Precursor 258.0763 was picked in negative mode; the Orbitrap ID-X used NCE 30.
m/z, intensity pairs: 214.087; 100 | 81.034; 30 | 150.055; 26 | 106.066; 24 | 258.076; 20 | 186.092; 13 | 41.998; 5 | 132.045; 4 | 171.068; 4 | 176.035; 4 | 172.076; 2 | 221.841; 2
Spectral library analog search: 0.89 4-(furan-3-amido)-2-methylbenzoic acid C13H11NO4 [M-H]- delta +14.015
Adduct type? [M-H]-
Which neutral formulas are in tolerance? C9H13F4NO3 (+1.6 ppm), C15H14FNS (+1.8 ppm), C7H10FN7O3 (+2.6 ppm), C14H13NO4 (-3.4 ppm); 10 CHNOPSFCl formulas within 5 ppm
What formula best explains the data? C14H13NO4
Which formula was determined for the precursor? C14H12NO4-
MS2 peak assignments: 214.087 C13H12NO2-; 186.092 C12H12NO-; 171.068 C11H9NO-; 150.055 C8H8NO2-; 132.045 C8H6NO-; 106.066 C7H8N-; 81.034 C5H5O-; 41.998 CNO-
Characteristic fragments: 41.998 = cyanate
Double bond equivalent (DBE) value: 9
Moieties: carboxylic acid; amide; benzene ring; furan
Structure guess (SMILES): Cc1cc(NC(=O)c2ccoc2C)ccc1C(=O)O
